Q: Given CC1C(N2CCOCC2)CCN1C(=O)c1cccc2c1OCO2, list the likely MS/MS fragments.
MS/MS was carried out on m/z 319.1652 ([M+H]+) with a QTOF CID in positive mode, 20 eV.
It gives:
<productMz>319.1659 149.0238 232.0974 154.1233 291.1351</productMz>
<ab>999 520 434 71 60</ab>
